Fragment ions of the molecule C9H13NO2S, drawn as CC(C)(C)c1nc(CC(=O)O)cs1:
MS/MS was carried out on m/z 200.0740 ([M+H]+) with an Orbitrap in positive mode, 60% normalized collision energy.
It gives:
- ABUNDANT, over 30%: 57.0697 [C4H9+] 70.9948 98.0058 [C4H4NS+] 116.0164 [C4H6NOS+]
- LESS ABUNDANT, 5 to 30%: 44.9792 112.0215 154.0687 [C8H12NS+]
- LOW ABUNDANCE, up to 5%: 41.0385 [C3H5+]
